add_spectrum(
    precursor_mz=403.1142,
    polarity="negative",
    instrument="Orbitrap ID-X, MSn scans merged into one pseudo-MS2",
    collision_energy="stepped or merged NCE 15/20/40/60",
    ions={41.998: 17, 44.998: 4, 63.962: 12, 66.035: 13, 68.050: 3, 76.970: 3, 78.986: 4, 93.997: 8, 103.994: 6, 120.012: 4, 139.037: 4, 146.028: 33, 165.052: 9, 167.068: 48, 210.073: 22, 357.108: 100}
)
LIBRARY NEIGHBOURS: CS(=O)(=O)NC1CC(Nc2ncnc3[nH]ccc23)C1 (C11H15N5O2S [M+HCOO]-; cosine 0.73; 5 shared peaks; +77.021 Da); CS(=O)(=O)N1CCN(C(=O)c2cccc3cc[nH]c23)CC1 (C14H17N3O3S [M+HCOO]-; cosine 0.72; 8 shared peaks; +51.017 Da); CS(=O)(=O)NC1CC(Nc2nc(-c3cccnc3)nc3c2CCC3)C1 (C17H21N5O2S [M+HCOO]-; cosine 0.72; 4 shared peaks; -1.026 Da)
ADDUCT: [M+HCOO]-
CANDIDATE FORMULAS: C16H20F2N2O3S (-0.8 ppm), C20H23O2PS (+1.0 ppm), C19H16F6 (+1.1 ppm), C12H19N6O5P (+1.5 ppm), C17H24FO3PS (-2.2 ppm); 48 CHNOPSFCl formulas within 5 ppm
FORMULA: C16H20F2N2O3S
PRECURSOR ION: C17H21F2N2O5S-
FRAGMENTS: 357.108 C16H19F2N2O3S-; 167.068 C10H9F2-; 146.028 C5H8NO2S-
SMILES: CC1(c2ccc(F)c(F)c2)CC1C(=O)NC1CC(NS(C)(=O)=O)C1
